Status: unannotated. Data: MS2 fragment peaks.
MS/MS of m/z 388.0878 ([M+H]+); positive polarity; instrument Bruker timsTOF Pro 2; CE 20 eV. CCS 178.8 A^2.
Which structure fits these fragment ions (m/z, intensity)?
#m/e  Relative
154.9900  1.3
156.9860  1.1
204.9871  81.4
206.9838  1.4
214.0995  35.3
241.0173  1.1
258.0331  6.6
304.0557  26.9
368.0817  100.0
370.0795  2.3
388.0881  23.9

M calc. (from [M+H]+): 388.0878 - 1.0073 = 387.0805 Da
163 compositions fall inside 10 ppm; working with C16H16ClF2N3O4 (+2.0 ppm; RDBE 9).
Top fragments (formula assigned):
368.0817 C16H16ClFN3O4+, loss of hydrogen fluoride (FH)
304.0557 C13H13ClF2NO3+, loss of C3H4N2O
258.0331 C11H10ClFNO3+, loss of C5H7FN2O
204.9871 C8H4ClF2O2+, loss of C8H13N3O2
Parts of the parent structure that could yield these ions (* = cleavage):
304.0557 *C1CC(OC)CN1C(=O)c1cc(Cl)ccc1OC(F)F
204.9871 *C(=O)c1cc(Cl)ccc1OC(F)F
Everything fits COC1CC(c2nc(C)no2)N(C(=O)c2cc(Cl)ccc2OC(F)F)C1, a C16H16ClF2N3O4 molecule.
